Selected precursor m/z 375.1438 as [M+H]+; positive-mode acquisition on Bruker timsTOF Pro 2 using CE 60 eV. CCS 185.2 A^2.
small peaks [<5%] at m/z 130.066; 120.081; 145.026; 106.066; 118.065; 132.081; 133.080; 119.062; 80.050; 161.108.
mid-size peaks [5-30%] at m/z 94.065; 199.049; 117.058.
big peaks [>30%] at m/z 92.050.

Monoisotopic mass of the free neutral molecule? 374.1354. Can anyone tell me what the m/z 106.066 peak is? C7H8N+. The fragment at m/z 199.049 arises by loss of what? C10H12N2O. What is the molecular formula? C19H17F3N4O. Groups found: tertiary amine, benzene ring, pyridine, trifluoromethyl. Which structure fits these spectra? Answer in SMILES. FC(F)(F)c1ccc(-c2noc(CN(Cc3cccnc3)C3CC3)n2)cc1.
